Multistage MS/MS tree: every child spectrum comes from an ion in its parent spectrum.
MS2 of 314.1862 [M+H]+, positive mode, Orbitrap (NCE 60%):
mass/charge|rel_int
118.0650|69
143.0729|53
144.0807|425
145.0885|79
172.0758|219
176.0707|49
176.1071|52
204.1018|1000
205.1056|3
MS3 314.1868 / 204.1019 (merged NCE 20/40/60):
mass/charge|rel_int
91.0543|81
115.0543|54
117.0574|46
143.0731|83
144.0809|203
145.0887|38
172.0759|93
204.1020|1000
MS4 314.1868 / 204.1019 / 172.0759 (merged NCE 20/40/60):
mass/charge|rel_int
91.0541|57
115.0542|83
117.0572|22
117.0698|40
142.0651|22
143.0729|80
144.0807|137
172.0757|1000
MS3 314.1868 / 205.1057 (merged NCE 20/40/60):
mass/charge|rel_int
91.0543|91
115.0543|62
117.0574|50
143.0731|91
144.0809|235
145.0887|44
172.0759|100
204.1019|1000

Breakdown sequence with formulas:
C18H24N3O2+, minus C6H10N2 gives C12H14NO2+, minus CH4O gives C11H10NO+
1. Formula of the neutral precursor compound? C18H23N3O2
2. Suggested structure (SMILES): C1CC(OC)CN1c1ccc(C(=O)NCCn2cccc2)cc1
